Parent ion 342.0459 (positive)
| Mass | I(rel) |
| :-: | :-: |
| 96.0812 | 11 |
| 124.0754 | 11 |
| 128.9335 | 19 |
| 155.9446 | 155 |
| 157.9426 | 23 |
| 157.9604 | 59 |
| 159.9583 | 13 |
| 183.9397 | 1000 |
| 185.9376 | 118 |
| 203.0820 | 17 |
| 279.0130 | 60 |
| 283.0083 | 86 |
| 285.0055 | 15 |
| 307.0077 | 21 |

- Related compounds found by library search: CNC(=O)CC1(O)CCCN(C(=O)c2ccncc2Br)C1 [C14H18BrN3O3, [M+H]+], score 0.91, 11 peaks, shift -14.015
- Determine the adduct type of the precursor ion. [M+H]+
- What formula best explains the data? C13H16BrN3O3
- Elemental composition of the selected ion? C13H17BrN3O3+
- Key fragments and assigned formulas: 283.0083 C11H12BrN2O2+; 279.0130 C12H12BrN2O+; 183.9397 C6H3BrNO+; 157.9604 C5H5BrN+; 155.9446 C5H3BrN+
- Which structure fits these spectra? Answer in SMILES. NC(=O)CC1(O)CCCN(C(=O)c2ccncc2Br)C1
- Which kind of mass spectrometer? Bruker timsTOF Pro 2
- Collision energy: 40 eV
- Collision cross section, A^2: 166.4
